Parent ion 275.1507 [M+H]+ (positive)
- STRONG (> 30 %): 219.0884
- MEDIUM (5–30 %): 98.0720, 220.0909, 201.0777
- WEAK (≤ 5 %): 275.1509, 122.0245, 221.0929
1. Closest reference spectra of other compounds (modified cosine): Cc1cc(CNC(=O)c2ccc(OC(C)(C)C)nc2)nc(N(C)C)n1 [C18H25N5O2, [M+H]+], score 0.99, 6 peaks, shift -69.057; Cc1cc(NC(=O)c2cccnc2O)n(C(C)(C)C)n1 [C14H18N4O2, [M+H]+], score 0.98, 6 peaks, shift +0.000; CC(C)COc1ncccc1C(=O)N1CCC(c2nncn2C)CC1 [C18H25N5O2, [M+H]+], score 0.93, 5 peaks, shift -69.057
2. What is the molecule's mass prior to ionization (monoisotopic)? 274.1430
3. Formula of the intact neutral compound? C14H18N4O2
4. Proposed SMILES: Cc1cnc(NC(=O)c2ccc(OC(C)(C)C)nc2)[nH]1
5. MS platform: Bruker timsTOF Pro 2
6. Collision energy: 20 eV
7. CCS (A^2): 174.4
